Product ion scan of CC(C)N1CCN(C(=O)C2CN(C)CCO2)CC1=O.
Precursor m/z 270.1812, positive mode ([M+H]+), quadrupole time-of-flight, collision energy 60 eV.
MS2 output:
strong (>30%): 70.0656 72.0816 100.0762
medium (5-30%): 71.0602 85.0532 85.0775 99.0543 100.0409 101.0716 109.0758
weak (<5%): 70.0300 82.0648
